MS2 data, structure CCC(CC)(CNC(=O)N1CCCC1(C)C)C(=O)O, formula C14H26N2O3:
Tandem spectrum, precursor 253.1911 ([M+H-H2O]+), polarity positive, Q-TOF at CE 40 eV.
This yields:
strong (>30%): 83.0854 84.0807 126.0917
weak (<5%): 97.0651 98.0975 100.1120 128.1067
CCS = 158.2
